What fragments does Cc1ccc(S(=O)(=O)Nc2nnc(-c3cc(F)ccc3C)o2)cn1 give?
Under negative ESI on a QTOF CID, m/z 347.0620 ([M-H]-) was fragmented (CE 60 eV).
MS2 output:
92.051:1.000 C6H6N-;
196.019:0.913;
132.057:0.531;
103.969:0.348;
156.013:0.218 C6H6NO2S-;
108.046:0.144;
131.049:0.115;
101.040:0.064;
104.977:0.038
CCS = 179.7
